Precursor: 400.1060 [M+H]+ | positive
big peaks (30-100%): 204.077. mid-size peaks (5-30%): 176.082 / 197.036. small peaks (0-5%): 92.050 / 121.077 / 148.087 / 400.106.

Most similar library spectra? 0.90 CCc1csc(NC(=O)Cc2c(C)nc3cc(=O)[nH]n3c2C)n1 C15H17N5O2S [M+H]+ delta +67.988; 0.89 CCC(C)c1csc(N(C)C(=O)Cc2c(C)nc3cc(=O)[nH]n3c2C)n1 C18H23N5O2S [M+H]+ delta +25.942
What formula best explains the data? C16H16F3N5O2S
Which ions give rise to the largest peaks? 197.036 C6H8F3N2S+, 148.087 C8H10N3+
Give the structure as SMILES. Cc1csc(N(CC(F)(F)F)C(=O)Cc2c(C)nc3cc(=O)[nH]n3c2C)n1
Instrument: Bruker timsTOF Pro 2
Which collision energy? 20/40/60 eV combined
CCS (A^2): 189.1
